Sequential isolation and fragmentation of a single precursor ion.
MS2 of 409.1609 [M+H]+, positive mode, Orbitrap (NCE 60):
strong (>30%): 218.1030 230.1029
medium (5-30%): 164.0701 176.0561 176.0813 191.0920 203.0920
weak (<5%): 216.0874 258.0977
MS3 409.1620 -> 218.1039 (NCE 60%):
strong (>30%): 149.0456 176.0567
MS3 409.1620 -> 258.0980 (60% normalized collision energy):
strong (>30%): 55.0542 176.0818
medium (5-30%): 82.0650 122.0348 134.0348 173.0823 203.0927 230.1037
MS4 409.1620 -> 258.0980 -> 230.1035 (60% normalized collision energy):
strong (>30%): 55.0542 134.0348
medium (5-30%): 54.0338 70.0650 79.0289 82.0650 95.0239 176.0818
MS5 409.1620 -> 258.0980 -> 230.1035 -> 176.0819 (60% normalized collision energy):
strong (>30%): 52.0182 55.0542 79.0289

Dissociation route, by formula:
C20H21N6O4+ -(C10H9NO3)-> C10H12N5O+
C20H21N6O4+ -(C8H9NO2)-> C12H12N5O2+ -(CO)-> C11H12N5O+ -(C2H2N2)-> C9H10N3O+
1. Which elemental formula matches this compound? C20H20N6O4
2. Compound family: Benzoic acids and derivatives
3. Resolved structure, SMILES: COC(=O)c1ccc(NC(=O)Cn2cnc3nc(N4CCCC4)ncc3c2=O)cc1
